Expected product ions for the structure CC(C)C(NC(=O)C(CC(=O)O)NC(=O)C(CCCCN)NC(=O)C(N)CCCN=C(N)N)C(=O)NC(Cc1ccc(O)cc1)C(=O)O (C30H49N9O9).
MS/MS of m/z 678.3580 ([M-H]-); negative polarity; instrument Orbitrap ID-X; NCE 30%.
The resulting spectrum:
WEAK, <5%: m/z 258.1923 282.2032 660.3441 283.1877 279.1336 333.1445 253.0824
MEDIUM, 5-30%: m/z 300.2139 377.1335 152.0708 196.0604 315.1335 119.0496 180.0656
STRONG, >30%: m/z 359.1231
